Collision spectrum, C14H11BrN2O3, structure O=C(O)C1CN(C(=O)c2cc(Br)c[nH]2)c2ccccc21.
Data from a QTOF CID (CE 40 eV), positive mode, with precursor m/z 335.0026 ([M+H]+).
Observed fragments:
high [> 30 %]: m/z 118.066 [C8H8N+]
mid [5–30 %]: m/z 171.940 [C5H3BrNO+], 164.071 [C9H10NO2+], 143.945 [C4H3BrN+]
low [≤ 5 %]: m/z 91.053 [C7H7+]
Collision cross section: 164.3
